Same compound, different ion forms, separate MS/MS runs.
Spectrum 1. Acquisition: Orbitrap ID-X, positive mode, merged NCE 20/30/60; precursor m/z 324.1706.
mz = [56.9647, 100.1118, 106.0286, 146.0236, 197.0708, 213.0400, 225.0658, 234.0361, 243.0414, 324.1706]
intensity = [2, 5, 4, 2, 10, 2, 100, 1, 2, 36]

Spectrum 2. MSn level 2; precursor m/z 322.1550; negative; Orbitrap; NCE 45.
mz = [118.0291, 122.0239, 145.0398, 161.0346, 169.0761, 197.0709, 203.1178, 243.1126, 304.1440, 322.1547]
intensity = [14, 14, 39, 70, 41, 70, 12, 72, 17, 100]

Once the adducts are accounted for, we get 323.1633 from 324.1706 as [M+H]+; 323.1623 from 322.1550 as [M-H]-.
Elemental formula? C19H21N3O2
Peak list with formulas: from the [M+H]+ precursor, 225.0658 C13H9N2O2+; 197.0708 C12H9N2O+; 106.0286 C6H4NO+; 100.1118 C6H14N+
Elucidated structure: O=C(Nc1ccccc1C(=O)NC1CCCCC1)c1ccncc1
